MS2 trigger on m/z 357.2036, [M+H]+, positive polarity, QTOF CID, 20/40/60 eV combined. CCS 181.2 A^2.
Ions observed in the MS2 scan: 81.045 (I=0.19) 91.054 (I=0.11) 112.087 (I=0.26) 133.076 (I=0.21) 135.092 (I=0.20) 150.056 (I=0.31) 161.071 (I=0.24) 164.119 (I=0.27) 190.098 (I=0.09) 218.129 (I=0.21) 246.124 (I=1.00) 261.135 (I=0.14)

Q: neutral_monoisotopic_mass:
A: 356.1961
Q: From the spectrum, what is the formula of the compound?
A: C18H24N6O2
Q: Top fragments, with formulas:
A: 246.124 C13H16N3O2+; 164.119 C9H14N3+; 161.071 C9H9N2O+; 150.056 C8H8NO2+; 112.087 C5H10N3+
Q: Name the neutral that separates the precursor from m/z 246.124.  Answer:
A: C5H9N3
Q: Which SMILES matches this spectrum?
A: n1[nH]ccc1CN(C)C(=O)C1CC(=O)N(C2CC2)C1c1cnn(C)c1C
